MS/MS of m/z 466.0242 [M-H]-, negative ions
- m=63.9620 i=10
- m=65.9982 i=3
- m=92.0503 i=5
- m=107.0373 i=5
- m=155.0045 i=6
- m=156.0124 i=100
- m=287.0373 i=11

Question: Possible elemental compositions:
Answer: C12H23Cl2F3NO6PS (+0.4 ppm), C18H15ClF4NO5P (+0.5 ppm), C20H13ClF3N3O3S (-0.7 ppm), C25H19Cl2NS2 (-4.5 ppm); 204 CHNOPSFCl formulas within 5 ppm
Question: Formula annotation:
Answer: C20H13ClF3N3O3S
Question: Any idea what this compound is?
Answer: Lp-PLA2-IN-3
Question: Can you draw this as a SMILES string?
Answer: N#Cc1cc(NS(=O)(=O)c2ccc(N)cc2)ccc1Oc1ccc(Cl)c(C(F)(F)F)c1
Question: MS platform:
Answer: Orbitrap ID-X
Question: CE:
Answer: 60% (normalized)
